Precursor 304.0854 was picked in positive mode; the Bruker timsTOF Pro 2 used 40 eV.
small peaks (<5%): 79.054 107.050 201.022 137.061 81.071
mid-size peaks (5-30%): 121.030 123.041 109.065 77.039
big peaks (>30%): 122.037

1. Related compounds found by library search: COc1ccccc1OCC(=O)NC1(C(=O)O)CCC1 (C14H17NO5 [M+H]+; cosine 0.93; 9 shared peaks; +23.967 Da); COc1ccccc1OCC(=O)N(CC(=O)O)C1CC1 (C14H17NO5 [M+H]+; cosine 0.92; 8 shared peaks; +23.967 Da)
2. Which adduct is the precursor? [M+H]+
3. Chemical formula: C12H17NO6S
4. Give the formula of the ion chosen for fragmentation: C12H18NO6S+
5. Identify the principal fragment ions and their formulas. 201.022 C8H9O4S+, 122.037 C7H6O2+, 121.030 C7H5O2+, 109.065 C7H9O+, 107.050 C7H7O+, 79.054 C6H7+, 77.039 C6H5+
6. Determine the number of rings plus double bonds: 5
7. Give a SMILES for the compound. COc1cccc(S(=O)(=O)N(C)CCC(=O)O)c1OC
